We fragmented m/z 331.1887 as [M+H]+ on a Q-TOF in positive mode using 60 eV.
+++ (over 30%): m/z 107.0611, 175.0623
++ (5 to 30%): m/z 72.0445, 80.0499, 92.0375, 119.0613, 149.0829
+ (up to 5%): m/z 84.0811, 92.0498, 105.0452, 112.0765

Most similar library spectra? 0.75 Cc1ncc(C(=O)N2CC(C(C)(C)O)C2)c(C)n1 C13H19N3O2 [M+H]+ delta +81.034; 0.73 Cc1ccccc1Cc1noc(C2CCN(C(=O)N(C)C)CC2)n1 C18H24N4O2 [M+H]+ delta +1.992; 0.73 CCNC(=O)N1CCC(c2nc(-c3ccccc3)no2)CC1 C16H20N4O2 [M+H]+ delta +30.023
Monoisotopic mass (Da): 330.1804
Give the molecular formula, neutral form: C16H22N6O2
Assigned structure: O=C(Nc1nnc2cc(C)ccn12)C1CCN(C(=O)N(C)C)CC1
